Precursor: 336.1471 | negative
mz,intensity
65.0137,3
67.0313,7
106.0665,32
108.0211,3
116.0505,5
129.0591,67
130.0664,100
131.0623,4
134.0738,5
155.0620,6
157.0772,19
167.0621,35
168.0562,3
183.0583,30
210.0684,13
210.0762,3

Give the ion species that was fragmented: [M-H]-. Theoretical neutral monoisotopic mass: 337.1539. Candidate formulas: C10H21ClFN9O (+0.6 ppm), C18H19N5O2 (+1.5 ppm), C11H24N5O5P (+8.5 ppm); 38 CHNOPSFCl formulas within 10 ppm. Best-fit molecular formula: C18H19N5O2. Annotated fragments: 183.0583 C11H7N2O-; 167.0621 C11H7N2-; 106.0665 C7H8N-. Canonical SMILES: n1cc(C(=O)NC2CC(O)C2n2cccn2)cn1-c1ccccc1C. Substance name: N-[(1S,2R,3R)-3-hydroxy-2-(1H-pyrazol-1-yl)cyclobutyl]-1-(2-methylphenyl)-1H-pyrazole-4-carboxamide. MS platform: Bruker timsTOF Pro 2. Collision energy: 60 eV. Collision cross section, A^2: 186.2.
